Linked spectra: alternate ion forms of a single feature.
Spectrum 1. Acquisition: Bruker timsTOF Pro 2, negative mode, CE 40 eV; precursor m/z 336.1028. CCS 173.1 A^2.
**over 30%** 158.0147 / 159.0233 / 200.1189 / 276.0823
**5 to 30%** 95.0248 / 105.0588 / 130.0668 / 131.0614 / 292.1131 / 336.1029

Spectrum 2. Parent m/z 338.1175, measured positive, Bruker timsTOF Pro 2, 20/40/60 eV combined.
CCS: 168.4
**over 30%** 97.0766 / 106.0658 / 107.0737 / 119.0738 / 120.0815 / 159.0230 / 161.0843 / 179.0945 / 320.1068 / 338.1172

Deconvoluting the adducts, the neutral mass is 337.1101 from 336.1028 as [M-H]-, 337.1102 from 338.1175 as [M+H]+.
1. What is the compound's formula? C15H19N3O4S
2. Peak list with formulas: from the [M-H]- precursor, 276.0823 C13H14N3O2S-; 159.0233 C5H7N2O2S-; 158.0147 C5H6N2O2S-; 130.0668 C9H8N-; 105.0588 C7H7N-
3. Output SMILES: Cc1nc(S(=O)(=O)Nc2cccc(CCCC(=O)O)c2)cn1C
